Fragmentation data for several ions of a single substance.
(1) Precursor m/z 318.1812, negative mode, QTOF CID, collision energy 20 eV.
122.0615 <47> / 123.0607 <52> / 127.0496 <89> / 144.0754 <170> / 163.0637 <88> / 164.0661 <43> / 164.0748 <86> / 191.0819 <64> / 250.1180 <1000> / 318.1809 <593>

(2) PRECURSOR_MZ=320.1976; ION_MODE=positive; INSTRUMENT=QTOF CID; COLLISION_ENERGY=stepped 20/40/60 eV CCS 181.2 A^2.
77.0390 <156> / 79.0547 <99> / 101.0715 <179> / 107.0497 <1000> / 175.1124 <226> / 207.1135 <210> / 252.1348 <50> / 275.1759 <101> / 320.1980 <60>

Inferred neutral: 319.1885 from 318.1812 as [M-H]-; 319.1903 from 320.1976 as [M+H]+
Formula: C17H25N3O3
Fragmentation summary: from the [M+H]+ precursor, 207.1135 C11H15N2O2+; 175.1124 C12H15O+; 107.0497 C7H7O+; 101.0715 C4H9N2O+; 77.0390 C6H5+
Elucidated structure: CN(CC(N)=O)CC(=O)NCc1ccccc1OC1CCCC1
